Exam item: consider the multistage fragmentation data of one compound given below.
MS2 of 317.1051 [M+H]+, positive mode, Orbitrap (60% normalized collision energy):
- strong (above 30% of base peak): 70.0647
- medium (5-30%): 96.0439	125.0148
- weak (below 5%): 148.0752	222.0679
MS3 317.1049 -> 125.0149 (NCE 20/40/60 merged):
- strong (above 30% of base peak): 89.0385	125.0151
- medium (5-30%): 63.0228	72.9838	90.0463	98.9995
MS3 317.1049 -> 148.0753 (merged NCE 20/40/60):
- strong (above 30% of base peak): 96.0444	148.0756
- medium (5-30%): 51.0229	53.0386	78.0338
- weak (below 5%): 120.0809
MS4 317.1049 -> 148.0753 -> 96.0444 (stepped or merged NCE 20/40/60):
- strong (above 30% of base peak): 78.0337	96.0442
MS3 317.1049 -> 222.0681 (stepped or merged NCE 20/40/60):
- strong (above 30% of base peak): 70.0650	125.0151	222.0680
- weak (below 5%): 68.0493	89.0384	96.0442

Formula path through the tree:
C17H18ClN2O2+ -(C10H12N2O2)-> C7H6Cl+
C17H18ClN2O2+ -(C8H8ClNO)-> C9H10NO+ -(C4H4)-> C5H6NO+
C17H18ClN2O2+ -(C5H5NO)-> C12H13ClNO+
FORMULA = C17H17ClN2O2
SMILES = O=C(Cc1ccc(Cl)cc1)N1CCC(Oc2ccccn2)C1
